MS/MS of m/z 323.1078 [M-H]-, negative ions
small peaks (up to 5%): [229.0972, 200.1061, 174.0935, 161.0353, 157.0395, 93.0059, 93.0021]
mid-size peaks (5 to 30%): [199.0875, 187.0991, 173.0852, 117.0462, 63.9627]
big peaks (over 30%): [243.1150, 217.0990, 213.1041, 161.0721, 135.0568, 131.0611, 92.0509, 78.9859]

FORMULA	C15H20N2O4S
NAME	N-(2-methanesulfonylethyl)-4-(2-methylcyclopropaneamido)benzamide
SMILES	CC1CC1C(=O)Nc1ccc(C(=O)NCCS(C)(=O)=O)cc1
INSTRUMENT	Bruker timsTOF Pro 2
COLLISION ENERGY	40 eV
CCS	186.3
